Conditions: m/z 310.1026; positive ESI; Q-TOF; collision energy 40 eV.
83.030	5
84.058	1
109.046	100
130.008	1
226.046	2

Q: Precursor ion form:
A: [M+H]+
Q: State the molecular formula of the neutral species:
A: C14H16FN3O2S
Q: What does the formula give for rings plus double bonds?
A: 8
Q: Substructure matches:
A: thioether, benzene ring, aryl fluoride
Q: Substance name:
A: 3-{[(2-fluorophenyl)methyl]sulfanyl}-4-[(oxolan-2-yl)methyl]-4,5-dihydro-1H-1,2,4-triazol-5-one
Q: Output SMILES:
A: O=c1[nH]nc(SCc2ccccc2F)n1CC1CCCO1
